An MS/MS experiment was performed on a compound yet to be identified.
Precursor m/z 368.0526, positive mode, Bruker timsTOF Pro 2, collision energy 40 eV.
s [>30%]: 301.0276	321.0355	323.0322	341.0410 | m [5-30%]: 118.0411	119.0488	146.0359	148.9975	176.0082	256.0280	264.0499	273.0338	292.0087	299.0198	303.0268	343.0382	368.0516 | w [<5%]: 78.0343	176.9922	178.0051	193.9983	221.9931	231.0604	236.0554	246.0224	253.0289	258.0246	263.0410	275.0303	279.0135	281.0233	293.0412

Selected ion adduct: [M+H]+. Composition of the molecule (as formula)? C15H9ClF3N5O. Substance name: N-[4-chloro-3-(trifluoromethyl)phenyl]-2-(1H-1,2,4-triazol-1-yl)pyridine-4-carboxamide. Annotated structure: O=C(Nc1ccc(Cl)c(C(F)(F)F)c1)c1ccnc(-n2cncn2)c1.
